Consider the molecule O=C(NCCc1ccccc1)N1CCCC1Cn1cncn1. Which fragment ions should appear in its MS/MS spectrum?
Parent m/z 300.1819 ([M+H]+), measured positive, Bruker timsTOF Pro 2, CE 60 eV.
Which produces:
| m/z | rel. int. | ion |
|---|---|---|
| 77.0396 | 31 | C6H5+ |
| 79.0552 | 28 | C6H7+ |
| 82.0657 | 4 | C5H8N+ |
| 84.0819 | 37 | C5H10N+ |
| 103.0552 | 33 | C8H7+ |
| 105.0708 | 100 | C8H9+ |
| 127.0878 | 3 | C6H11N2O+ |
| 231.1489 | 2 | C14H19N2O+ |
